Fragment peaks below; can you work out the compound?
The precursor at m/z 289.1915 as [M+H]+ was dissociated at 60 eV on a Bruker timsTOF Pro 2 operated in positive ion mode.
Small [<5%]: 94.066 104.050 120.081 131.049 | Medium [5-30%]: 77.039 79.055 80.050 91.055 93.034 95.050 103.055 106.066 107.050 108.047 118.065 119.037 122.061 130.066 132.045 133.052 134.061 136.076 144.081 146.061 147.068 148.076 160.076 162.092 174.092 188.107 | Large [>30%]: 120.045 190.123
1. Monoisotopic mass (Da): 288.1838
2. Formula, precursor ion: C17H25N2O2+
3. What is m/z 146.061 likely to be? C9H8NO+
4. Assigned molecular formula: C17H24N2O2
5. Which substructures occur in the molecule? amide, aniline nitrogen, benzene ring, piperidine
6. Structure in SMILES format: CC1CCCN(c2ccccc2OCC(=O)NC2CC2)C1
7. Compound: N-cyclopropyl-2-[2-(3-methylpiperidin-1-yl)phenoxy]acetamide
